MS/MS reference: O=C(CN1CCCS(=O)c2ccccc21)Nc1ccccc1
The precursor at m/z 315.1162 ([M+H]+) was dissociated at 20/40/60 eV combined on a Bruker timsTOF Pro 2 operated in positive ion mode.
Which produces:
[80.0496 3, 94.0651 4, 109.0110 6, 124.0220 18, 125.0298 20, 130.0657 5, 132.0810 4, 133.0889 8, 135.0144 7, 136.0221 31, 138.0379 3, 149.0304 3, 150.0378 6, 153.0250 6, 166.0690 5, 176.0534 13, 177.0608 10, 194.0642 100, 196.0617 6, 315.1164 17]
Collision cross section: 172.2
